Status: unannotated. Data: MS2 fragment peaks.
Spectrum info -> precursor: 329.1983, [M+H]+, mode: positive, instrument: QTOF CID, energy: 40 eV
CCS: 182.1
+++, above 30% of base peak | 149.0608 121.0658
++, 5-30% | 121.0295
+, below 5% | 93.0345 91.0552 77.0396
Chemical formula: C18H24N4O2. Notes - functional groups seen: amide; benzene ring; piperidine. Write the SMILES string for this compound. CCOc1cccc(C(=O)N2CCC(c3nncn3CC)CC2)c1.
